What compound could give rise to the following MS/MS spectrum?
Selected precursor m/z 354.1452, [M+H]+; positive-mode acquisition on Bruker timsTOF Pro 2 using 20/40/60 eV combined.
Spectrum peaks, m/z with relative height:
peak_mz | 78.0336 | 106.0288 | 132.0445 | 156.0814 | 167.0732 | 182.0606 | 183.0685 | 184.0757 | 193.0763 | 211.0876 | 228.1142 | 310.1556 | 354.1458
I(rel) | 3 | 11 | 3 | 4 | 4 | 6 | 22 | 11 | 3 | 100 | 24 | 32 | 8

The [M+H]+ assignment implies a neutral mass of 354.1452 - 1.0073 = 353.1379 Da.
69 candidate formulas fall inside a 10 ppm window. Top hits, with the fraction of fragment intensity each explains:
C10H21FN7O4P +0.7 ppm, 99%
C12H19N9O2S -0.9 ppm, 100%
C19H19N3O4 +1.0 ppm, 100%
C12H16FN9O3 +5.4 ppm, 100%
C10H24N7O3PS -5.6 ppm, 99%
Tie-break: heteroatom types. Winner C19H19N3O4 (+1.0 ppm, RDBE 12); runner-up C12H19N9O2S needs more element kinds.
Reading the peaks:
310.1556 C18H20N3O2+, loss of carbon dioxide (CO2)
228.1142 C13H14N3O+, loss of C6H6O3
211.0876 C13H11N2O+, loss of C6H9NO3
184.0757 C12H10NO+, loss of C7H10N2O3
183.0685 C12H9NO+, loss of C7H11N2O3
182.0606 C12H8NO+, loss of C7H12N2O3
167.0732 C12H9N+, loss of C7H11N2O4
156.0814 C11H10N+, loss of C8H10N2O4
106.0288 C6H4NO+, loss of C13H16N2O3
Portions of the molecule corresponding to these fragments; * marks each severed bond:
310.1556 *C1(C(=O)NCc2cccc(NC(=O)c3ccncc3)c2)CCC1
228.1142 *NCc1cccc(NC(=O)c2ccncc2)c1
211.0876 *Cc1cccc(NC(=O)c2ccncc2)c1
184.0757 *c1cccc(CNC(=O)C2(*)CCC2)c1
Our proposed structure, O=C(Nc1cccc(CNC(=O)C2(C(=O)O)CCC2)c1)c1ccncc1, matches the formula C19H19N3O4.
